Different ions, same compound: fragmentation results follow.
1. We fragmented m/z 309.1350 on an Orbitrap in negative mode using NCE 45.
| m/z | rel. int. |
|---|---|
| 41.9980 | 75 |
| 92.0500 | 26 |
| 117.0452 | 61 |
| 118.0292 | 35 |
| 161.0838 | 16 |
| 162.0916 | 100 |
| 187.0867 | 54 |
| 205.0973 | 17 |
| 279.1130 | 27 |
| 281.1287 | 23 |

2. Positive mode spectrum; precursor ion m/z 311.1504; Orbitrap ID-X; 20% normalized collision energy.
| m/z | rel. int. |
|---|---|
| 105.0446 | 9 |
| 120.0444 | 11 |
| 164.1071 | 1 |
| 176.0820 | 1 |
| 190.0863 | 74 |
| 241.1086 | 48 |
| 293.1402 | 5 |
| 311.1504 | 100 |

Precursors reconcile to 310.1423 from 309.1350 as [M-H]-; 310.1431 from 311.1504 as [M+H]+.
FORMULA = C17H18N4O2
FRAGMENTS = from the [M-H]- precursor, 187.0867 C11H11N2O-, 162.0916 C10H12NO-, 118.0292 C7H4NO-, 117.0452 C7H5N2-, 41.9980 CNO-
SMILES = CCCC(=O)Nc1ccc(C(=O)NN=Cc2cccnc2)cc1
